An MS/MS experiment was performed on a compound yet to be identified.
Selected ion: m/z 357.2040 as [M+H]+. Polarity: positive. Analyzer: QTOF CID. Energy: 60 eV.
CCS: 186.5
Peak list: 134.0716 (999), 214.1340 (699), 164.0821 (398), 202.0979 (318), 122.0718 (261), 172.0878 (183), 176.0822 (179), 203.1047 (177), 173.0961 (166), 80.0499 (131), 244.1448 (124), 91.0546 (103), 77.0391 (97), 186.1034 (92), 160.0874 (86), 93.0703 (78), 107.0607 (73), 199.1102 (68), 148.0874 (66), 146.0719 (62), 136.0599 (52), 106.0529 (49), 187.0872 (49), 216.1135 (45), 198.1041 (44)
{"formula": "C18H24N6O2", "smiles": "CCn1c(C2C(C3CC3)CCN2c2ncc3c(n2)CCOC3)n[nH]c1=O"}
